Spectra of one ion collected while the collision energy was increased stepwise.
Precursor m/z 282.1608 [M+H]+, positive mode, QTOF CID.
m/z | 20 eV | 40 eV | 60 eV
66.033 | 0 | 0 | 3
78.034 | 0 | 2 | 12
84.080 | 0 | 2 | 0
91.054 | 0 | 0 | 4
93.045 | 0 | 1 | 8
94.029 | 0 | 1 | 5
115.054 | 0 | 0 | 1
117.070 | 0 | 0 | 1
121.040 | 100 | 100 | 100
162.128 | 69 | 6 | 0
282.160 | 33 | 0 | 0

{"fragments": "162.128 C11H16N+; 121.040 C6H5N2O+; 78.034 C5H4N+", "formula": "C17H19N3O", "smiles": "O=C(Nc1cccnc1)N1CCC(c2ccccc2)CC1"}
